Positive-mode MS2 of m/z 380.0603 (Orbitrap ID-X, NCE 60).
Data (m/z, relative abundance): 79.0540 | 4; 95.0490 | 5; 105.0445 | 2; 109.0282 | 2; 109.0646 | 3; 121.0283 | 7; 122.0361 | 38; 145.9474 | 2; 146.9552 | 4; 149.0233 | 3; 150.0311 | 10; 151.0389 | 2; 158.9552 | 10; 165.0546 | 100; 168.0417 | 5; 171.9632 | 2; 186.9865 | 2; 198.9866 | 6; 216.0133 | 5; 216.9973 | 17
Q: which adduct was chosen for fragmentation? [M+H]+. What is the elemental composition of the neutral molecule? C16H18BrN3O3. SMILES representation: COc1cccc(C(=O)N2CC(Cn3cc(Br)cn3)C2)c1OC. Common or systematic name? 4-bromo-1-{[1-(2,3-dimethoxybenzoyl)azetidin-3-yl]methyl}-1H-pyrazole.
